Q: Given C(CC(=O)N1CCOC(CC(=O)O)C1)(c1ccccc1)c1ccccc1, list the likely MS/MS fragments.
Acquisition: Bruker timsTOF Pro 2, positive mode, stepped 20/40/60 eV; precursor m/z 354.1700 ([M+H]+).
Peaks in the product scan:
mz:
167.087 354.171 146.082 165.071 152.063 128.071 86.061 88.040
rel. int.:
100 28 27 24 22 14 4 2
ion:
[C13H11+] [C21H24NO4+] [C6H12NO3+] [C13H9+] - [C6H10NO2+] [C4H8NO+] [C3H6NO2+]
Collision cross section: 184.3
